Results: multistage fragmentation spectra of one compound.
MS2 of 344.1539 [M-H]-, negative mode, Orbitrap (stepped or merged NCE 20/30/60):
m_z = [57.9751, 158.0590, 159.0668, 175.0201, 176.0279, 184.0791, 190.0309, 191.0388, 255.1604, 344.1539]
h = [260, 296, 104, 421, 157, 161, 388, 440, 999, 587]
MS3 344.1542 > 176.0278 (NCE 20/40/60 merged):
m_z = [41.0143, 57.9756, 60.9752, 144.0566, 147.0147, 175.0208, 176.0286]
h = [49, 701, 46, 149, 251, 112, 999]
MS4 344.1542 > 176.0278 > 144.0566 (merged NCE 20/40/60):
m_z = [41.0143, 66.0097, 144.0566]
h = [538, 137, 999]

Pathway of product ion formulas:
C17H22N5OS- -(C9H16N2O)-> C8H6N3S- -(S)-> C8H6N3-
FORMULA: C17H23N5OS
SMILES: CC1CCCCC1NC(=O)CSc1nnc(-c2ccccc2)n1N
